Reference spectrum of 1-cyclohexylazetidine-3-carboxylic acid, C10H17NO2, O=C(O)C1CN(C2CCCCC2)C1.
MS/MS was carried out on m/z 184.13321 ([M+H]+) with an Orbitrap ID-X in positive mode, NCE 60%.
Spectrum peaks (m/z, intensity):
41.03866[0.040]; 53.03867[0.020]; 55.01793[0.440]; 55.05430[1.000]; 83.08565[0.075]; 102.05517[0.027]
